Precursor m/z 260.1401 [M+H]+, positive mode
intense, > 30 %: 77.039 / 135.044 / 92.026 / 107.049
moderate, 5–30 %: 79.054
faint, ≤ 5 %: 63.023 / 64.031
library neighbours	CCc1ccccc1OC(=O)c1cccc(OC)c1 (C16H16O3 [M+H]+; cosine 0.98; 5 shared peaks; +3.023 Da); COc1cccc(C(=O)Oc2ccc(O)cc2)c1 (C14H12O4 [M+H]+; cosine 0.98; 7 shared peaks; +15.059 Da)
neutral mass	259.1321
formula	C14H17N3O2
fragments	135.044 C8H7O2+; 107.049 C7H7O+; 77.039 C6H5+
groups	amide, methoxy, benzene ring, imidazole
smiles	COc1ccc(C(=O)NCCCn2ccnc2)cc1
instrument	Bruker timsTOF Pro 2
collision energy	60 eV
ccs	163.9
